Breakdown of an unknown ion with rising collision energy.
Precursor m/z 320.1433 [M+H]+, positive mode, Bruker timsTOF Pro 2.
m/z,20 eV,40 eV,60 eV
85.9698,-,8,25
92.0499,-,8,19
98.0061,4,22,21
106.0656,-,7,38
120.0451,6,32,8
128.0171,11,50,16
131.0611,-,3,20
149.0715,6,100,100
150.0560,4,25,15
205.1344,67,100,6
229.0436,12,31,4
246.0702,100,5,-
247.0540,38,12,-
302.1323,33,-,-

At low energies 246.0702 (C12H12N3OS+) dominates the spectrum; 149.0715 (C8H9N2O+) does so at high energies.
FRAGMENTS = 302.1323 C16H20N3OS+; 247.0540 C12H11N2O2S+; 246.0702 C12H12N3OS+; 229.0436 C12H9N2OS+; 205.1344 C12H17N2O+; 149.0715 C8H9N2O+; 131.0611 C8H7N2+; 128.0171 C5H6NOS+
FORMULA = C16H21N3O2S
SMILES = CC(C)(C)NC(=O)c1cccc(NCc2nc(CO)cs2)c1
NAME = N-tert-butyl-3-({[4-(hydroxymethyl)-1,3-thiazol-2-yl]methyl}amino)benzamide
